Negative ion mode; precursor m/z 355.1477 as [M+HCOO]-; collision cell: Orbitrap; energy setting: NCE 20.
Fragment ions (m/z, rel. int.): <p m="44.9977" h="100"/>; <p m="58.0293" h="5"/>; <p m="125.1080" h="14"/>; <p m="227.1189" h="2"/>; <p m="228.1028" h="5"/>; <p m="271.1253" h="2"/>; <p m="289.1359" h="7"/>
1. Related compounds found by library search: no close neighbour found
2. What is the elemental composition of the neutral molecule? C16H20F2N2O2
3. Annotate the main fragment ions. 289.1359 C16H18FN2O2-, 125.1080 C7H13N2-, 58.0293 C2H4NO-
4. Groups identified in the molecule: amide, benzene ring, aryl fluoride
5. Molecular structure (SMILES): C(CC(=O)NC1CCCC1)(NC(C)=O)c1c(F)cccc1F
